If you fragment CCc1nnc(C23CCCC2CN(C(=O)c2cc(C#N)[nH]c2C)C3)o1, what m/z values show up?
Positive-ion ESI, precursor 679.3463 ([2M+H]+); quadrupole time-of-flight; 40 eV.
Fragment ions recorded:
133.0403,3 / 208.1451,39 / 234.1242,12 / 340.1773,100
